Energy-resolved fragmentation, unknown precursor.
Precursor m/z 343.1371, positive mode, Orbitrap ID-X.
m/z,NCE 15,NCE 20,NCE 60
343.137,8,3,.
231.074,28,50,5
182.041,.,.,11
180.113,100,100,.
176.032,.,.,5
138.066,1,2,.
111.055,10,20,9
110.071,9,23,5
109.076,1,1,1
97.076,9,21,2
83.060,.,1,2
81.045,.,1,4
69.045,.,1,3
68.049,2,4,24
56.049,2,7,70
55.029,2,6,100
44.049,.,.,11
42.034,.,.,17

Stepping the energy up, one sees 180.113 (C9H14N3O+) lose its lead to 55.029 (C2H3N2+).
Adduct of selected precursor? [M+H]+. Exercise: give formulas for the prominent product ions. 231.074 C10H10F3N2O+; 182.041 C9H6F2NO+; 180.113 C9H14N3O+; 111.055 C5H7N2O+; 110.071 C5H8N3+; 97.076 C5H9N2+; 68.049 C4H6N+; 56.049 C3H6N+. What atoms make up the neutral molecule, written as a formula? C15H17F3N4O2. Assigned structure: CC(C)c1noc(CN2CC(Oc3ccnc(C(F)(F)F)c3)C2)n1.
